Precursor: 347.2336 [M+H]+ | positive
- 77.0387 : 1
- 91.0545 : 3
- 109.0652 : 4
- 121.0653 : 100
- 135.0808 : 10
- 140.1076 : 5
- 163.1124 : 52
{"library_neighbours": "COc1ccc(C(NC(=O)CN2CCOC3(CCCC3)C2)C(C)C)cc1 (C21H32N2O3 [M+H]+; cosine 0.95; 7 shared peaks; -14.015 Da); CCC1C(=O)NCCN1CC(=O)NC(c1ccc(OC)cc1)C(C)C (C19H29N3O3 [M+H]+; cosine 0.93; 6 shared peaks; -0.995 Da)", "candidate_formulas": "C20H30N2O3 (+2.0 ppm), C18H27FN6 (-5.2 ppm), C20H30F4 (-5.9 ppm), C18H29F3N2O (+9.0 ppm), C17H31F5O (-9.2 ppm); 20 CHNOPSFCl formulas within 10 ppm", "formula": "C20H30N2O3", "smiles": "COc1ccc(C(NC(=O)CN2CCOC3(CCC3)C2)C(C)C)cc1", "instrument": "Bruker timsTOF Pro 2", "collision_energy": "40 eV", "ccs": "190.4"}
